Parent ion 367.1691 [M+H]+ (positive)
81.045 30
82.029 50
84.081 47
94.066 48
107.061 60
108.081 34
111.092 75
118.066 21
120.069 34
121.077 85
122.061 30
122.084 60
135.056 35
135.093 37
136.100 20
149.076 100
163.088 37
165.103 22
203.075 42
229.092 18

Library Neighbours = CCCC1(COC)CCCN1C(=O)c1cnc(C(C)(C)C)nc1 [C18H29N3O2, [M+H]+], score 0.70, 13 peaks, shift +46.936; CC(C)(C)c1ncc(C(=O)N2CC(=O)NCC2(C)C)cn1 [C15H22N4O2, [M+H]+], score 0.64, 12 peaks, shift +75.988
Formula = C16H20F2N6O2
Smiles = CC(C)(C)c1ncc(C(=O)N2CCn3c(nn(CC(F)F)c3=O)C2)cn1
Instrument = Bruker timsTOF Pro 2
Collision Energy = 60 eV
Ccs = 179.9
